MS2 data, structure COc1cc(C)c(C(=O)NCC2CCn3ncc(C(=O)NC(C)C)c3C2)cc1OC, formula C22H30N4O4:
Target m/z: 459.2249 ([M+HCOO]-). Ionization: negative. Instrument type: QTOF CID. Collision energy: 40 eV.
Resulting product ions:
| m/z | Intensity | ion |
| ----- | ----- | ----- |
| 133.0772 | 9 | C8H9N2- |
| 178.0507 | 3 | C9H8NO3- |
| 192.0660 | 10 | C10H10NO3- |
| 193.0741 | 2 |  |
| 194.0822 | 29 | C10H12NO3- |
| 218.1299 | 100 | C12H16N3O- |
| 328.1667 | 11 | C18H22N3O3- |
| 398.1960 | 3 |  |
| 413.2185 | 58 | C22H29N4O4- |
